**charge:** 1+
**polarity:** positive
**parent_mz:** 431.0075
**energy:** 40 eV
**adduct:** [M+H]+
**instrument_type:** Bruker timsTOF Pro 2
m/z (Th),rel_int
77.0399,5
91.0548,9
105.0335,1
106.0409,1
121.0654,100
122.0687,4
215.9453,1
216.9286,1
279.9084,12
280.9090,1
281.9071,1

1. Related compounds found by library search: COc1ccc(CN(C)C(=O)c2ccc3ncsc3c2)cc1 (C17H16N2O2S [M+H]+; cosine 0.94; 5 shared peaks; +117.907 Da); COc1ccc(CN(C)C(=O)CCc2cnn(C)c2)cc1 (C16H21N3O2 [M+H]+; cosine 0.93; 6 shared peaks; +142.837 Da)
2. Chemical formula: C16H16BrFN2O4S
3. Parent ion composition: C16H17BrFN2O4S+
4. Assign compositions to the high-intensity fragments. 279.9084 C7H4BrFNO3S+, 91.0548 C7H7+
5. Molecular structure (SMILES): COc1cccc(CN(C)C(=O)c2cc(F)cc(S(N)(=O)=O)c2Br)c1
